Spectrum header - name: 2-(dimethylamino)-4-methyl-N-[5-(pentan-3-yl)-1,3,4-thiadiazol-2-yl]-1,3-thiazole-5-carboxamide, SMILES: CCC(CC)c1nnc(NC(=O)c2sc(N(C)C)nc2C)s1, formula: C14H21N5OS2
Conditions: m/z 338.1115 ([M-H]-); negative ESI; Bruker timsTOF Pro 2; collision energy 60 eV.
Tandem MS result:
strong (>30%): 194.027 70.997 209.050
medium (5-30%): 193.018 141.049 151.008 152.004 138.997
Ion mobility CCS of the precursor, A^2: 190.8
